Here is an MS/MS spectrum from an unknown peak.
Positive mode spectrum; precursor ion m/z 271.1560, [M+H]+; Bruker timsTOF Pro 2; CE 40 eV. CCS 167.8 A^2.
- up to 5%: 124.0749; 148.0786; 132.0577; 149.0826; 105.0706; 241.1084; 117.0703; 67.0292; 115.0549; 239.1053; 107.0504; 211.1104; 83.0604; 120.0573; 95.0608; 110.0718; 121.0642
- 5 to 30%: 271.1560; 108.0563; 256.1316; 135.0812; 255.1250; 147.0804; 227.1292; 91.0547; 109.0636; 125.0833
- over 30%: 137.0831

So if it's [M+H]+, the molecule itself is 271.1560 - 1.0073 = 270.1487 Da.
How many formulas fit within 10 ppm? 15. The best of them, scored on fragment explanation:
C12H19FN4O2 -1.8 ppm, 99%
C15H18N4O +2.5 ppm, 98%
C13H23N2O2P -3.7 ppm, 95%
C14H23ClN2O -4.3 ppm, 90%
C8H15FN10 +8.2 ppm, 91%
Parsimony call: C15H18N4O (+2.5 ppm, RDBE 9) beats C12H19FN4O2, which covers the fragments equally but needs more heteroatom kinds.
Key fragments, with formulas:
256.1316 C14H16N4O+, loss of a methyl radical (CH3)
255.1250 C14H15N4O+, loss of CH4
137.0831 C6H9N4+, loss of C9H10O
135.0812 C9H11O+, loss of C6H8N4
108.0563 C5H6N3+, loss of C10H13NO
Everything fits COc1ccc2c(c1)CN(c1cc(C)nc(N)n1)CC2, a C15H18N4O molecule.
